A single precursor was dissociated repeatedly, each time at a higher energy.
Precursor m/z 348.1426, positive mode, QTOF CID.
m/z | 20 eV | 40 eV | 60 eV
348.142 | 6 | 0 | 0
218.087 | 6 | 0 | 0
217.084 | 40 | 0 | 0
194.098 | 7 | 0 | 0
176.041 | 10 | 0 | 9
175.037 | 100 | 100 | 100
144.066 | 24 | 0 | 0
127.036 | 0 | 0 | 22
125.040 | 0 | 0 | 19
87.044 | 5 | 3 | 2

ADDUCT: [M+H]+
FRAGMENTS: 217.084 C11H12F3O+; 175.037 C8H6F3O+; 144.066 C6H10NO3+; 127.036 C7H5F2+
FORMULA: C16H20F3NO4
SMILES: CC(C)Oc1ccc(CNC(=O)C2COCCO2)c(C(F)(F)F)c1
